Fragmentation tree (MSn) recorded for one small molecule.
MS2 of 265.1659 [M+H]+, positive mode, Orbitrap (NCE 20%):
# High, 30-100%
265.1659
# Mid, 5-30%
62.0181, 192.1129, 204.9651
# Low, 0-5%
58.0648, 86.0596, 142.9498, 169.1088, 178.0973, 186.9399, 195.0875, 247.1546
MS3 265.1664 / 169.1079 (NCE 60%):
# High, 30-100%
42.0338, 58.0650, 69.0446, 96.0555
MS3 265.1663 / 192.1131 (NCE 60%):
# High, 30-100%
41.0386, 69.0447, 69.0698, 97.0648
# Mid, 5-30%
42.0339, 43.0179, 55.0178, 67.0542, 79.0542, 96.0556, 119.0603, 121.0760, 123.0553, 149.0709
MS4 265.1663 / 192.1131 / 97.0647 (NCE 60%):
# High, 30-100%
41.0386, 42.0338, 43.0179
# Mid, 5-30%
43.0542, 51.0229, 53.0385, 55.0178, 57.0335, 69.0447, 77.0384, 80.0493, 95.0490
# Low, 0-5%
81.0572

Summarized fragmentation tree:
C13H21N4O2+, minus C6H8O gives C7H13N4O+
C13H21N4O2+, minus C3H7NO gives C10H14N3O+, minus C4H5N3 gives C6H9O+
FORMULA: C13H20N4O2
SMILES: CN(C)C(=O)Cn1cc(NC(=O)C2CC2(C)C)cn1
